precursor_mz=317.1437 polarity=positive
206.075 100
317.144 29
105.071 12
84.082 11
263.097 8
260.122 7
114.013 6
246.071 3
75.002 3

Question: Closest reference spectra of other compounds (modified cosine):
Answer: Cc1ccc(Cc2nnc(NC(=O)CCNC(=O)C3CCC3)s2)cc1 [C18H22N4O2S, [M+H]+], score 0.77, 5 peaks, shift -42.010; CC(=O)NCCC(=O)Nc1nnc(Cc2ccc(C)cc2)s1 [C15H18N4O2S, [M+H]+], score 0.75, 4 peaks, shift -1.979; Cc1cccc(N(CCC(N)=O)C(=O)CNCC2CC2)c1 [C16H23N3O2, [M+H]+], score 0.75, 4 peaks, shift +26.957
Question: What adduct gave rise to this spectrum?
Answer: [M+H]+
Question: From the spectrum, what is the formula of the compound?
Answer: C16H20N4OS
Question: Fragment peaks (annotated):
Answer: 263.097 C12H15N4OS+; 246.071 C12H12N3OS+; 206.075 C10H12N3S+; 114.013 C3H4N3S+; 105.071 C8H9+; 84.082 C5H10N+
Question: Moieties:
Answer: amide; secondary amine; benzene ring
Question: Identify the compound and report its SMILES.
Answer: Cc1ccc(Cc2nnc(NC(=O)CNCC3CC3)s2)cc1
Question: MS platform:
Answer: Bruker timsTOF Pro 2
Question: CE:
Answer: stepped 20/40/60 eV
Question: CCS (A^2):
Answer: 185.7
